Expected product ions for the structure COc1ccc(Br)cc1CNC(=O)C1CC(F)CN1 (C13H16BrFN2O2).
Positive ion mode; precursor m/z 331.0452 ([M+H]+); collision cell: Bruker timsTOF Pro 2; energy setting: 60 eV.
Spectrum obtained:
mass=68.0503;height=6,
mass=88.0568;height=29,
mass=89.0393;height=28,
mass=90.0471;height=60,
mass=92.0633;height=8,
mass=168.9657;height=100,
mass=170.9808;height=2,
mass=198.9754;height=4
Ion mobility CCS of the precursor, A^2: 173.3
